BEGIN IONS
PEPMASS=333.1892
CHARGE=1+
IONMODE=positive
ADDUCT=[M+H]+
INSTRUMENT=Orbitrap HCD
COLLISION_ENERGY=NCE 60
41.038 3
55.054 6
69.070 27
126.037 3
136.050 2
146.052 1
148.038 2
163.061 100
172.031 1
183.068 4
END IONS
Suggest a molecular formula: C15H23F3N4O. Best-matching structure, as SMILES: CC(C1CCCCC1)N(C)C(=O)Nc1cn(C)nc1C(F)(F)F.
